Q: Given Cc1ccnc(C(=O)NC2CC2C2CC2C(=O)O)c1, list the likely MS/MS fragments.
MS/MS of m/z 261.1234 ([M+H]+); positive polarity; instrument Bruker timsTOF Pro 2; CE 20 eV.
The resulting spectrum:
79.0541/9
81.0702/4
92.0497/52
107.0496/19
119.0606/4
120.0449/72
125.0603/3
137.0715/15
138.0557/12
148.0638/8
149.0717/5
197.1083/5
201.1028/26
225.1030/21
243.1134/82
261.1240/100
